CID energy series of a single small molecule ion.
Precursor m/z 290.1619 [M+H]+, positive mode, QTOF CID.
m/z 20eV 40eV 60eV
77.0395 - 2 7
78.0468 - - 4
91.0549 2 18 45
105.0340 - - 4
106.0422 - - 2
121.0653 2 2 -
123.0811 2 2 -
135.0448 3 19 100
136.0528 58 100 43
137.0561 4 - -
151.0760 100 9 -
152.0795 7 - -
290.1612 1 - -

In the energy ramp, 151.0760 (C9H11O2+) starts as the base peak and 135.0448 (C8H7O2+) ends as it.
fragments: 151.0760 C9H11O2+, 135.0448 C8H7O2+, 91.0549 C7H7+
formula: C14H19N5O2
smiles: COc1cccc(Cn2nnnc2N(C)C2CC2)c1OC
